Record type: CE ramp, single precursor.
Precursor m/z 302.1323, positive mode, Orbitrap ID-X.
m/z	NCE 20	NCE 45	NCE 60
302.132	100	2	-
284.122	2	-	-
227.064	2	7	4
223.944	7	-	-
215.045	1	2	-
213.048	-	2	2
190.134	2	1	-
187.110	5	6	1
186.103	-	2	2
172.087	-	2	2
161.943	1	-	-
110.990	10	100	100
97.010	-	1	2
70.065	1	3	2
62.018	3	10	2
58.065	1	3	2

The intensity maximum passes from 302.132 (C16H20N3OS+) at low energy to 110.990 (C5H3OS+) at high energy.
Determine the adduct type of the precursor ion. [M+H]+
From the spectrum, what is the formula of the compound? C16H19N3OS
Deduced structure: CN1CCN(c2ccccc2NC(=O)c2cccs2)CC1
